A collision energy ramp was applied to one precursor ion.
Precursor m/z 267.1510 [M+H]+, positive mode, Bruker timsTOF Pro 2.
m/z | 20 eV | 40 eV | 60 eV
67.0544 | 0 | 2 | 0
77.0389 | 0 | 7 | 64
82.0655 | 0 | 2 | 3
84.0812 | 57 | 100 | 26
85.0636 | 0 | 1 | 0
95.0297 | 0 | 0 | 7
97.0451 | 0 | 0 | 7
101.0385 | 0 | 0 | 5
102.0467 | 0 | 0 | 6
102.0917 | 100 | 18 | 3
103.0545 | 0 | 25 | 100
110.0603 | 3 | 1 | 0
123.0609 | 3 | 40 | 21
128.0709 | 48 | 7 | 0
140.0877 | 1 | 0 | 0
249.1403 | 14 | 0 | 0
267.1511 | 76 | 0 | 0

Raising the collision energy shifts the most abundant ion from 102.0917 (C5H12NO+) to 103.0545 (C8H7+).
Fragmentation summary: 249.1403 C14H18FN2O+, 128.0709 C6H10NO2+, 123.0609 C8H8F+, 103.0545 C8H7+, 102.0917 C5H12NO+, 84.0812 C5H10N+, 77.0389 C6H5+
Elemental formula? C14H19FN2O2
Any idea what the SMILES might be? O=C(NCCc1ccc(F)cc1)N1CCC(O)CC1
